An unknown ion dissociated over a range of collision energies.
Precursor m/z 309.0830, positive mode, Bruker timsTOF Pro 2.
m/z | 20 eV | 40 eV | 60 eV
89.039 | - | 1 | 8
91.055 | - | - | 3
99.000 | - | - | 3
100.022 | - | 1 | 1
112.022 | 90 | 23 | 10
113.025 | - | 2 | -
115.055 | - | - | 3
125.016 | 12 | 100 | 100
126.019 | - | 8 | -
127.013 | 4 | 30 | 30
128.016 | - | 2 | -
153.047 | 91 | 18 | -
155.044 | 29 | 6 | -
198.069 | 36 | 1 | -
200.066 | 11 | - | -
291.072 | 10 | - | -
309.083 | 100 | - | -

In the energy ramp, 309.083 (C15H18ClN2OS+) starts as the base peak and 125.016 (C7H6Cl+) ends as it.
adduct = [M+H]+
fragments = 291.072 C15H16ClN2S+; 198.069 C10H13ClNO+; 153.047 C9H10Cl+; 125.016 C7H6Cl+; 112.022 C5H6NS+
formula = C15H17ClN2OS
name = 2-(2-chlorophenyl)-2-methyl-N-[2-(1,3-thiazol-2-yl)ethyl]propanamide
smiles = CC(C)(C(=O)NCCc1nccs1)c1ccccc1Cl
